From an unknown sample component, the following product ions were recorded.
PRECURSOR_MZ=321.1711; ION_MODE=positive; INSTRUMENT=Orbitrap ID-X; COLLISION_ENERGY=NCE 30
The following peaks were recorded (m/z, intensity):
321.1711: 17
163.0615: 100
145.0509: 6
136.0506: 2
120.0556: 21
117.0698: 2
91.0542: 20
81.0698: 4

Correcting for [M+H]+, the parent compound comes out at 321.1711 - 1.0073 = 320.1638 Da.
Candidates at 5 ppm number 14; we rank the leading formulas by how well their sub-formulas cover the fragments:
C19H20N4O +0.4 ppm, 100%
C16H21FN4O2 -3.2 ppm, 100%
C11H22ClFN8 -0.5 ppm, 82%
Result: C19H20N4O (+0.4 ppm, RDBE 12). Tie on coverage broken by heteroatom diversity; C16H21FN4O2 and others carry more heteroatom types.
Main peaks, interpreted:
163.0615 C7H7N4O+, loss of C12H14
145.0509 C7H5N4+, loss of C12H16O
120.0556 C6H6N3+, loss of C13H15NO
91.0542 C7H7+, loss of C12H14N4O; benzyl/tropylium
81.0698 C6H9+, loss of C13H12N4O
Q: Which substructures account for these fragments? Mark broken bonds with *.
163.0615 *NC(=O)c1nccn2ccnc12
120.0556 *c1nccn2ccnc12
91.0542 *Cc1ccccc1
81.0698 *CC1(C*)CCC1
Conclusion: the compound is O=C(NCC1(Cc2ccccc2)CCC1)c1nccn2ccnc12, formula C19H20N4O.
